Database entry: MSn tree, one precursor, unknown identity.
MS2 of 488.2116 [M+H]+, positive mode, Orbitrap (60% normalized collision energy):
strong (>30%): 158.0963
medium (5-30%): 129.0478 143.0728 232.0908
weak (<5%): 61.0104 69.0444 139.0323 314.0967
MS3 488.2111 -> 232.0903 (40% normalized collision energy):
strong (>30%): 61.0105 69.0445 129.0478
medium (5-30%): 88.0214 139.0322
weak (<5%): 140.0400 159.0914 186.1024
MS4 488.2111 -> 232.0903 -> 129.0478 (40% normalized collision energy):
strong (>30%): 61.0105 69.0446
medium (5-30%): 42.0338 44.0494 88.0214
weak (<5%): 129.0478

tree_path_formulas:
C27H30N5O2S+ -(C15H16N2O2)-> C12H14N3S+ -(C7H5N)-> C5H9N2S+
FORMULA	C27H29N5O2S
SMILES	c1(C)nn(-c2ccccc2)c2c1N(C(=O)CCC(=O)NCCc1c[nH]c3ccc(C)cc13)CCS2
